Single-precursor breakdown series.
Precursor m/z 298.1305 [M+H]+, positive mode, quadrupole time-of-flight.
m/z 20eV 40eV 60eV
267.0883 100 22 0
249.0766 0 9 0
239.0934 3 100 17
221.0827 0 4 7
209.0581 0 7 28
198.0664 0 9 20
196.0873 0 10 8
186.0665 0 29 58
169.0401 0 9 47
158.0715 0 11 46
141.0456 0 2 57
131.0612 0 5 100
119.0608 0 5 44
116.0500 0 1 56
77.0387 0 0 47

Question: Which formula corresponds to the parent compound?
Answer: C15H15N5O2
Question: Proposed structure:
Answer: c12cnn(-c3ccccc3)c1nc(CCC(=O)NC)[nH]c2=O
